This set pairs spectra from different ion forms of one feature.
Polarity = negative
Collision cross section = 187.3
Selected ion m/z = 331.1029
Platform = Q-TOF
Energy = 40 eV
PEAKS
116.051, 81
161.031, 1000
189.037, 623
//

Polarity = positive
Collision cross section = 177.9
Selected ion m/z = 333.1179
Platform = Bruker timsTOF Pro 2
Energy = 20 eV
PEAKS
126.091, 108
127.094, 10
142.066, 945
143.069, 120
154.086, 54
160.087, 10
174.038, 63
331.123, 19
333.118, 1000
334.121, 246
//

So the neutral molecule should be 332.1102 from 331.1029 as [M-H]-; 332.1106 from 333.1179 as [M+H]+.
Question: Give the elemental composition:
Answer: C19H16N4S
Question: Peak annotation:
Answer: from the [M-H]- precursor, 189.037 C9H7N3S-
Question: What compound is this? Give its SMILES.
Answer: Cc1ccc(-c2nnc(SCc3cccc4cccnc34)[nH]2)cc1
Question: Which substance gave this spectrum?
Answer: 8-({[5-(4-methylphenyl)-4H-1,2,4-triazol-3-yl]sulfanyl}methyl)quinoline
